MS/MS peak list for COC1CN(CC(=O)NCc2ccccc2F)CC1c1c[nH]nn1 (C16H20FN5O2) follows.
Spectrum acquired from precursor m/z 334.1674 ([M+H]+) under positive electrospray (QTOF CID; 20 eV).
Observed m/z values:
strong (>30%): 181.1089 [C8H13N4O+] 334.1677 [C16H21FN5O2+]
medium (5-30%): 112.0765 [C6H10NO+] 121.0770 274.1354
weak (<5%): 108.0689 149.0758 289.1356
